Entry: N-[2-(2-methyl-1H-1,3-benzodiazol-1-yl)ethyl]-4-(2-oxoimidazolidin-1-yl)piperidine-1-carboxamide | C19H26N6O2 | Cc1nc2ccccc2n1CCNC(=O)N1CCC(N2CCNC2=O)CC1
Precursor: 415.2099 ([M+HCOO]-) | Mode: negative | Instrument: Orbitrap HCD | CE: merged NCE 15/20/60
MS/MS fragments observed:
+++ [30-100%]: 44.998, 131.061 [C8H7N2-], 369.204 [C19H25N6O2-]
+ [0-5%]: 415.210
